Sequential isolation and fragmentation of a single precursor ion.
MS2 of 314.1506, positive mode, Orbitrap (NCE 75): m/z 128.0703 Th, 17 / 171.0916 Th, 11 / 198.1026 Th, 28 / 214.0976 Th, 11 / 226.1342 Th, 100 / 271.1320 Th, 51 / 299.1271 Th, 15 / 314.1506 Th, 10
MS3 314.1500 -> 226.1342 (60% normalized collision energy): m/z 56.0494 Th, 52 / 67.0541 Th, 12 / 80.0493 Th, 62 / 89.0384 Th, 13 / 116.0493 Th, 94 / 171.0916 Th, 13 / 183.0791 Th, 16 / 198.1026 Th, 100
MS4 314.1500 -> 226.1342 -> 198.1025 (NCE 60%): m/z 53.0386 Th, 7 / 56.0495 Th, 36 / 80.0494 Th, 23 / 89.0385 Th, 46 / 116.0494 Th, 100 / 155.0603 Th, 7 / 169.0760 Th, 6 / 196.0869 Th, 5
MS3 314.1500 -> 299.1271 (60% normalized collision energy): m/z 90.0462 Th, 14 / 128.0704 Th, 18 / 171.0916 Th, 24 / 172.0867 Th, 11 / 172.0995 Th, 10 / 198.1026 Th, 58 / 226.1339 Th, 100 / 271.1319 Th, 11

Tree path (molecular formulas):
C17H20N3O3+ -(C3H4O3)-> C14H16N3+ -(C2H4)-> C12H12N3+
C17H20N3O3+ -(CH3)-> C16H17N3O3+
ADDUCT	[M+H]+
FORMULA	C17H19N3O3
SMILES	COc1ccc(-c2cc(N3CCCC(C(=O)O)C3)ncn2)cc1
